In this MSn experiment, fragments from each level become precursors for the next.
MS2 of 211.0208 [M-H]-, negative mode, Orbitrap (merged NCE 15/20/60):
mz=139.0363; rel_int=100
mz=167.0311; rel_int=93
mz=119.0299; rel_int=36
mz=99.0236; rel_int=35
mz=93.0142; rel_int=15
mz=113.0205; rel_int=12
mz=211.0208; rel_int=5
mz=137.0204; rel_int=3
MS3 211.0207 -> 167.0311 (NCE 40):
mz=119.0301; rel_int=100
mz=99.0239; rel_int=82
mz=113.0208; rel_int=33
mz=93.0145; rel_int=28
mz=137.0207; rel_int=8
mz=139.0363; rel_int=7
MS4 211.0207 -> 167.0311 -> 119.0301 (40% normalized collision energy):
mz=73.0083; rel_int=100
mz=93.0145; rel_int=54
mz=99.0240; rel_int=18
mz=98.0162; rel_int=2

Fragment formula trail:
C10H5F2O3- -(CO2)-> C9H5F2O- -(CHFO)-> C8H4F-
Question: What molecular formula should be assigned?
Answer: C10H6F2O3
Question: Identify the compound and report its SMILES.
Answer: c1c(F)cc(F)c2oc(C(=O)O)c(C)c12
Question: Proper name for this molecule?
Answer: 5,7-difluoro-3-methyl-1-benzofuran-2-carboxylic acid
